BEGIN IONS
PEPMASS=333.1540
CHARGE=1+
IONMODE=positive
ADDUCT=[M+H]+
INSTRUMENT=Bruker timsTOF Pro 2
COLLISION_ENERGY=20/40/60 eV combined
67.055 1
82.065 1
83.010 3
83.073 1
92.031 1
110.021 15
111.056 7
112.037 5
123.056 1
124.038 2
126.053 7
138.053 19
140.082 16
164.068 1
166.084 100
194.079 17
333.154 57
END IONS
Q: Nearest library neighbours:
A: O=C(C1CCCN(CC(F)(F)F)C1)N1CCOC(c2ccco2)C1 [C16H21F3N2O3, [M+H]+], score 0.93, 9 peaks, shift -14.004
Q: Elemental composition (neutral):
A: C14H19F3N4O2
Q: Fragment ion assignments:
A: 194.079 C8H11F3NO+; 166.084 C7H11F3N+; 138.053 C5H7F3N+
Q: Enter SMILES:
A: O=C(NCc1nnc(C2CC2)o1)C1CCCN(CC(F)(F)F)C1
